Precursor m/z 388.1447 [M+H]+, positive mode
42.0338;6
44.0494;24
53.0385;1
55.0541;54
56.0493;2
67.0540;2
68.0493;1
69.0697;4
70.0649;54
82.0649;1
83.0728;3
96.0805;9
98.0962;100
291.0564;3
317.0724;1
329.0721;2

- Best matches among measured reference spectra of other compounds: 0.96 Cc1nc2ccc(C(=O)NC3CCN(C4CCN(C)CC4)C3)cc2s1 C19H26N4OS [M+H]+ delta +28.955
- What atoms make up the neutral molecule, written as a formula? C18H19ClFN7
- Compute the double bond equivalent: 12
- Putative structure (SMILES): CN1CCC(Nc2ncc3ncnc(Nc4ccc(F)c(Cl)c4)c3n2)CC1
- Which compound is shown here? Falnidamol
- Instrument: Orbitrap ID-X
- CE: NCE 60
